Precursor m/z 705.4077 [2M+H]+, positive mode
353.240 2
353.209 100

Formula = C19H24N6O
Instrument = Bruker timsTOF Pro 2
Collision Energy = 20 eV
Ccs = 284.6
